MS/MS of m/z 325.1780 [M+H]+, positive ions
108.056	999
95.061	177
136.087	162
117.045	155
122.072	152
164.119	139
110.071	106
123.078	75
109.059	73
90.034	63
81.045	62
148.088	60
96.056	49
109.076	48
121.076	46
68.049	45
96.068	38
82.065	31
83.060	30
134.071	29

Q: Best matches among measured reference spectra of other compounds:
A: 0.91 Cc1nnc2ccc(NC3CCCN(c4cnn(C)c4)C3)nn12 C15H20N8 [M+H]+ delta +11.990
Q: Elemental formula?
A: C17H20N6O
Q: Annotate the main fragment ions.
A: 136.087 C7H10N3+; 108.056 C5H6N3+; 95.061 C5H7N2+
Q: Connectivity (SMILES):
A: C1CCC(NC(=O)c2ccc(C#N)c(C)n2)CN1c1cnn(C)c1
Q: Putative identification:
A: 5-cyano-6-methyl-N-[1-(1-methyl-1H-pyrazol-4-yl)piperidin-3-yl]pyridine-2-carboxamide
Q: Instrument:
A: Bruker timsTOF Pro 2
Q: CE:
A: 60 eV
Q: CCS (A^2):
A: 190.9
